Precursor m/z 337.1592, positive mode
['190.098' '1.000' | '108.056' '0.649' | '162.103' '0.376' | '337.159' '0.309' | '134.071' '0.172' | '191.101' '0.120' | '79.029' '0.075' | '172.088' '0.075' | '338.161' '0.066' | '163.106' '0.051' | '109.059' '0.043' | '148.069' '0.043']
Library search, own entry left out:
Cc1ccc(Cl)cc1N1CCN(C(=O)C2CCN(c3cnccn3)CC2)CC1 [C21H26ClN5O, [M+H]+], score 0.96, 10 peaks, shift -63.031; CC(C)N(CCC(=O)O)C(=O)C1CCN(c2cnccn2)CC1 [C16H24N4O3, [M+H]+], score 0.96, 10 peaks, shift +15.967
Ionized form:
[M+H]+
Calculate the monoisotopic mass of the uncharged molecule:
336.1510
Possible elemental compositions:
C15H18F2N6O (+2.7 ppm), C12H22F2N6OS (-7.3 ppm), C18H25O4P (+8.6 ppm); 48 CHNOPSFCl formulas within 10 ppm
Empirical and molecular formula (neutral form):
C15H18F2N6O
Structure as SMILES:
O=C(Nc1ccn(CC(F)F)n1)C1CCN(c2cnccn2)CC1
Instrument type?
Bruker timsTOF Pro 2
Energy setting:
20/40/60 eV combined
CCS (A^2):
175.2
